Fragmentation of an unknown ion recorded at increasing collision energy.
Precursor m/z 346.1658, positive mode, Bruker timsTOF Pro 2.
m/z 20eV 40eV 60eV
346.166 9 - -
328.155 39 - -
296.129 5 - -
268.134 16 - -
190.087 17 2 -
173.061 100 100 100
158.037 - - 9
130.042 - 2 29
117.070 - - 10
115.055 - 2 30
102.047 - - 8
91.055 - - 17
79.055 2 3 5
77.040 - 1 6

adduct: [M+H]+
fragments: 328.155 C19H22NO4+; 268.134 C17H18NO2+; 190.087 C11H12NO2+; 173.061 C11H9O2+; 130.042 C9H6O+; 115.055 C9H7+; 91.055 C7H7+
formula: C19H23NO5
name: methyl (3R,4R)-3-{[(5-ethyl-1-benzofuran-3-yl)formamido]methyl}-4-hydroxycyclopentane-1-carboxylate
smiles: c1oc2ccc(CC)cc2c1C(=O)NCC1CC(C(=O)OC)CC1O
